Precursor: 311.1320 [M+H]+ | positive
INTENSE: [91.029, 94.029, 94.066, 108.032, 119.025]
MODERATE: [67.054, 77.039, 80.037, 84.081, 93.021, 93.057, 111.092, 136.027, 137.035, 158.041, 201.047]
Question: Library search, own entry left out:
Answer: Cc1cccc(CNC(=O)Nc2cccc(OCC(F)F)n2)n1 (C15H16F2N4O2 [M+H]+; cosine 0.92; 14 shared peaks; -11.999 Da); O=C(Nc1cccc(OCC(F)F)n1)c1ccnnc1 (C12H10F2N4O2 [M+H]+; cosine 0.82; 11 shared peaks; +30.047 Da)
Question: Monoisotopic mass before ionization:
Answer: 310.1241
Question: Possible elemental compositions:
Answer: C9H22N6O2S2 (+0.5 ppm), C17H18N4S (-1.6 ppm), C14H16F2N4O2 (+1.9 ppm), C13H21ClF2N2O2 (-4.0 ppm), C9H16F6N4O (+6.1 ppm); 38 CHNOPSFCl formulas within 10 ppm
Question: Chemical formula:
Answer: C14H16F2N4O2
Question: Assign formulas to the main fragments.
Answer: 158.041 C7H6F2NO+; 137.035 C6H5N2O2+; 136.027 C6H4N2O2+; 119.025 C6H3N2O+; 111.092 C6H11N2+; 94.066 C6H8N+; 94.029 C5H4NO+; 91.029 C5H3N2+
Question: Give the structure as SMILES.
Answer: N#CC1CCN(C(=O)Nc2cccc(OCC(F)F)n2)CC1
Question: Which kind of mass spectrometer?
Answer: Bruker timsTOF Pro 2
Question: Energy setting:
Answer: 60 eV
Question: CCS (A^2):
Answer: 173.2
